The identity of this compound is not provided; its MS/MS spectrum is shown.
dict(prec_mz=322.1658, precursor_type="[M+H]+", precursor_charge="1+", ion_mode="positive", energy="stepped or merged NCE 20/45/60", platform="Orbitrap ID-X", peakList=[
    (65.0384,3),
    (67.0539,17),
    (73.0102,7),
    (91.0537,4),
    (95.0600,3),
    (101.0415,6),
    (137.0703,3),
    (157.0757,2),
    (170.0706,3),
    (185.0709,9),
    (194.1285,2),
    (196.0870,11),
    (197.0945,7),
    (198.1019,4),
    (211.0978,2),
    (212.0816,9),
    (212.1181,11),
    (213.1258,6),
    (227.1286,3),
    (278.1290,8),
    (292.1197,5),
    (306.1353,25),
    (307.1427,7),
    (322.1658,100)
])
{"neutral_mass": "321.1590", "formula": "C18H19N5O", "smiles": "c1(C(C)C)cc(Nc2ccc(Oc3ccc(C)nn3)cc2)ncn1"}
